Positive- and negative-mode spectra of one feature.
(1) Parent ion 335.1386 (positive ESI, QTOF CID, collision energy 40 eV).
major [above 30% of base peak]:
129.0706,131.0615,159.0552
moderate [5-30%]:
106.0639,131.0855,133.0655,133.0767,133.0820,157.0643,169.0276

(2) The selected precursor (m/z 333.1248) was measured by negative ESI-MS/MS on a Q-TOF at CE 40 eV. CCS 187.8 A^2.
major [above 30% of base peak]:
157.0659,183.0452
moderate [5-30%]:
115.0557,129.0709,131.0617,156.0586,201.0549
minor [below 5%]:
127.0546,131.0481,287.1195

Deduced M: 334.1313 from 335.1386 as [M+H]+, 334.1321 from 333.1248 as [M-H]-.
{"formula": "C20H18N2O3", "fragments": "from the [M-H]- precursor, 183.0452 C12H7O2-, 157.0659 C11H9O-, 156.0586 C11H8O-, 129.0709 C10H9-, 115.0557 C9H7-", "smiles": "C1c2ccccc2CC1(CC(=O)Nc1ccc(CC#N)cc1)C(=O)O"}
